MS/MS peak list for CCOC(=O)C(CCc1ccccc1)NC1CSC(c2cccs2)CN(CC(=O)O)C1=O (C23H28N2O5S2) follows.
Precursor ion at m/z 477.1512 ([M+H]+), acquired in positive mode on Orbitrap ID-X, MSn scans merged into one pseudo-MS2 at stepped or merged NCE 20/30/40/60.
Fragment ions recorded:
(178.0322 999) (C9H8NOS+),(134.0184 704),(270.0257 630) (C11H12NO3S2+),(166.9985 630) (C8H7S2+),(91.0542 571) (C7H7+),(111.0263 538) (C6H7S+)
(190.0323 538) (C10H8NOS+),(138.0372 402) (C7H8NS+),(190.0686 384) (C11H12NS+),(184.0429 330) (C8H10NO2S+),(58.9950 279) (C2H3S+),(242.0307 272) (C10H12NO2S2+)
(224.0381 261) (C10H10NO3S+),(99.0137 259) (C4H5NS+),(162.0373 258),(150.0372 252) (C8H8NS+),(97.0106 219) (C5H5S+),(135.0263 217)
(236.0380 201) (C11H10NO3S+),(224.0198 183) (C10H10NOS2+)
